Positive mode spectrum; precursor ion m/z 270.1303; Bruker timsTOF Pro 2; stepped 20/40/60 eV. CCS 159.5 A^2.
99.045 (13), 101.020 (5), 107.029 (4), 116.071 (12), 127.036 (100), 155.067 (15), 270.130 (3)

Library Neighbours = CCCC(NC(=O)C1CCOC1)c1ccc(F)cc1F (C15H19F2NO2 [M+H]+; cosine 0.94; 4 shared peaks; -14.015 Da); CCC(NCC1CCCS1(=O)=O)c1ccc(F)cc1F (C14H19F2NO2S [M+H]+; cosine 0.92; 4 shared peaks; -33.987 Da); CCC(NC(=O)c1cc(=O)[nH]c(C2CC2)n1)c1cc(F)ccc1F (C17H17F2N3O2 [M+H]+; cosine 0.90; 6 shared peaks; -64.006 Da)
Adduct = [M+H]+
Formula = C14H17F2NO2
Smiles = CCC(NC(=O)C1CCOC1)c1cc(F)ccc1F
